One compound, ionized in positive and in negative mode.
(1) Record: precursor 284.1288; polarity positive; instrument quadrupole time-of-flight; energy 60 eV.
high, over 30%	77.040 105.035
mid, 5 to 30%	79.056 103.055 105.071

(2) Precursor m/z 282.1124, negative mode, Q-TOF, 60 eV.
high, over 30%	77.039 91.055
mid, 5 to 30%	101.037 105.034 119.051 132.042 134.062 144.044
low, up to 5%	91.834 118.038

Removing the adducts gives 283.1215 from 284.1288 as [M+H]+; 283.1197 from 282.1124 as [M-H]-.
1. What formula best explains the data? C17H17NO3
2. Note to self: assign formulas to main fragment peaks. from the [M+H]+ precursor, 105.071 C8H9+; 105.035 C7H5O+; 103.055 C8H7+; 79.056 C6H7+; 77.040 C6H5+
3. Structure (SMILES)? O=C(O)CN(CCc1ccccc1)C(=O)c1ccccc1
